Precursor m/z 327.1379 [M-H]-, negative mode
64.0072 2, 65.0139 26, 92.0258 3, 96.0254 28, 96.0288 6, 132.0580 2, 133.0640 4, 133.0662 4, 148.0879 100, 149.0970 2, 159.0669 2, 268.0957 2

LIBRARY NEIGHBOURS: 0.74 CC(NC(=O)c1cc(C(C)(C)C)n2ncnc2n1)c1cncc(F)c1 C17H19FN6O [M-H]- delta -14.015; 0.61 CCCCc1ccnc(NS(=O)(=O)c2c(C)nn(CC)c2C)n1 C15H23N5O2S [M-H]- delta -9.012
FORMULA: C16H17FN6O
FRAGMENTS: 96.0254 C5H3FN-
SMILES: CC(C)(C)c1cc(C(=O)NCc2ccnc(F)c2)nc2ncnn12
NAME: 7-tert-butyl-N-[(2-fluoropyridin-4-yl)methyl]-[1,2,4]triazolo[1,5-a]pyrimidine-5-carboxamide
INSTRUMENT: Bruker timsTOF Pro 2
COLLISION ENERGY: 60 eV
CCS: 183.9
